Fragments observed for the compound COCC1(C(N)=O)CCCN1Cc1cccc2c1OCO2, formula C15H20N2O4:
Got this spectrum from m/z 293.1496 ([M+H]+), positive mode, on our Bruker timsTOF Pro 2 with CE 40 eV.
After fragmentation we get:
mz,intensity
77.039,9
79.054,7
105.034,4
135.045,100
Collision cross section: 163.4
